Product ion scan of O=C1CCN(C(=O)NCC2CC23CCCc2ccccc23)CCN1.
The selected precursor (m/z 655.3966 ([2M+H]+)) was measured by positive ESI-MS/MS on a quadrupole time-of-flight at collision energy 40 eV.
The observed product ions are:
86.060,19
99.055,4
115.087,100
141.066,4
158.093,7
170.092,9
171.117,19
214.123,4
328.203,11
CCS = 243.9
